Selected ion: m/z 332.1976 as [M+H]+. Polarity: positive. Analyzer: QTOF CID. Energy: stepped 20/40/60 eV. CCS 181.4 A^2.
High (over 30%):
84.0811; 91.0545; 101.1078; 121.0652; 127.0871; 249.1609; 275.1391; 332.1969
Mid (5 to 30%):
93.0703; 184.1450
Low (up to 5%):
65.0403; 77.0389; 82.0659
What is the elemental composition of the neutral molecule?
C18H25N3O3
Q: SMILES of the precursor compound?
C=CCNC(=O)NC1CCN(C(=O)Cc2ccccc2OC)CC1
Which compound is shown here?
1-{1-[2-(2-methoxyphenyl)acetyl]piperidin-4-yl}-3-(prop-2-en-1-yl)urea
